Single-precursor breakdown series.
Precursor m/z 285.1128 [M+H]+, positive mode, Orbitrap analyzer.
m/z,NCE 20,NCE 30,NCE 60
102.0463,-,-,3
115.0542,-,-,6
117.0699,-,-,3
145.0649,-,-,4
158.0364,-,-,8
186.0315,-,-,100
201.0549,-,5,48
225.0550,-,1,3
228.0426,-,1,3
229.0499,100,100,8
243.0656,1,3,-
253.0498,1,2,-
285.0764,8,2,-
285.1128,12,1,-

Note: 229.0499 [C13H9O4+] is the top peak at low CE, replaced by 186.0315 [C11H6O3+] once the energy is high.
{"fragments": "229.0499 C13H9O4+; 201.0549 C12H9O3+; 186.0315 C11H6O3+", "formula": "C17H16O4", "class": "Coumarins and derivatives / Furanocoumarins", "name": "Swietenocoumarin B", "smiles": "c1(CC=C(C)C)c2occc2c(OC)c2ccc(=O)oc12", "reported_from": "Dorstenia gigas, Chloroxylon faho"}
